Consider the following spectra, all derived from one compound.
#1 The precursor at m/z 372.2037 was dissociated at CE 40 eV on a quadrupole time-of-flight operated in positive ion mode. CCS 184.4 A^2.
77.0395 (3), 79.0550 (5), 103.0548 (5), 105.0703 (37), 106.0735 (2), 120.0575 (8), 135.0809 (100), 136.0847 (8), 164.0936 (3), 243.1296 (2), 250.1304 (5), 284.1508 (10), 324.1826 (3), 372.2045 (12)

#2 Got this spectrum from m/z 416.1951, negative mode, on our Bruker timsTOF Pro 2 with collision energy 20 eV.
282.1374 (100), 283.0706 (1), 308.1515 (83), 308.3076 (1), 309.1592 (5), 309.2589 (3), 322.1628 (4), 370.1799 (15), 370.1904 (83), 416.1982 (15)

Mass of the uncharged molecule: 371.1964 from 372.2037 as [M+H]+; 371.1969 from 416.1951 as [M+HCOO]-.
Formula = C19H25N5O3
Fragments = from the [M+H]+ precursor, 284.1508 C15H18N5O+, 250.1304 C11H16N5O2+, 135.0809 C9H11O+, 105.0703 C8H9+, 79.0550 C6H7+
Smiles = COc1ccccc1CCN(C)c1ncnc2c1ncn2C(CO)C(C)O
